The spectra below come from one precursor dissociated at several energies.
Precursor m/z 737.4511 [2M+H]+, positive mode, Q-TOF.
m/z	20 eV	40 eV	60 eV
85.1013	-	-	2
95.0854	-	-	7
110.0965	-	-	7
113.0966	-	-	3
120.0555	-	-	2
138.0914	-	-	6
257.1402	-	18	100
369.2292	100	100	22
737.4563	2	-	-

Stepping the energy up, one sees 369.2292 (C21H29N4O2+) lose its lead to 257.1402 (C14H17N4O+).
fragments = 369.2292 C21H29N4O2+; 257.1402 C14H17N4O+
formula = C21H28N4O2
smiles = n1oc(C23CCCC2CN(C(=O)CC(C)C(C)C)C3)nc1-c1cccnc1
